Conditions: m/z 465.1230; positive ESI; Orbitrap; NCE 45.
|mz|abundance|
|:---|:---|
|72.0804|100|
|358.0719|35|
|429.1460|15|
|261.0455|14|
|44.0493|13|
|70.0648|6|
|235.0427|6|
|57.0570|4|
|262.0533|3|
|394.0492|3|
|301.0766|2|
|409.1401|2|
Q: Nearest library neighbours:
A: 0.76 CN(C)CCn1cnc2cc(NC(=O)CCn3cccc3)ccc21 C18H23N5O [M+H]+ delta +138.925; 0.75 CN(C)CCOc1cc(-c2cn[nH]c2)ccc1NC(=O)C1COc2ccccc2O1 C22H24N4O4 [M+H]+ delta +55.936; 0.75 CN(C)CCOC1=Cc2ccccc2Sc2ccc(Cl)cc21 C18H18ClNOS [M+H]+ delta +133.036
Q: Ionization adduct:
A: [M+H]+
Q: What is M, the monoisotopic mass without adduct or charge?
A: 464.1151
Q: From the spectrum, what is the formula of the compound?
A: C18H18ClF5N6O
Q: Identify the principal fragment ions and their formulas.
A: 429.1460 C18H18F5N6O+; 358.0719 C14H9F5N5O+; 72.0804 C4H10N+; 70.0648 C4H8N+; 44.0493 C2H6N+
Q: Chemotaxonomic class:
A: Diazines / Pyrimidines and pyrimidine derivatives
Q: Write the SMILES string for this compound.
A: CNCCCOc1cc(F)c(-c2c(Cl)nc3ncnn3c2NC(C)C(F)(F)F)c(F)c1
Q: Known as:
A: Cevipabulin
